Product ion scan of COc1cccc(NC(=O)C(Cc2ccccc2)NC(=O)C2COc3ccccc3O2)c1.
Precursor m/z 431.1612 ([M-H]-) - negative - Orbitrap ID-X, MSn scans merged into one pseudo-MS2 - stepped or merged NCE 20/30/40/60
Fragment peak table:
masses <- c(107.0372, 108.0449, 109.0286, 122.0606, 134.0241, 177.0660, 178.0497, 192.0653, 236.0705, 252.1017, 269.1277, 431.1590)
heights <- c(51, 32, 82, 53, 18, 48, 30, 62, 21, 100, 89, 26)
annotation <- c("C6H5NO-", "C6H6NO-", "C6H5O2-", "C7H8NO-", "C7H4NO2-", "C9H9N2O2-", "C9H8NO3-", "C10H10NO3-", "C15H10NO2-", "C16H14NO2-", "C16H17N2O2-", "C25H23N2O5-")
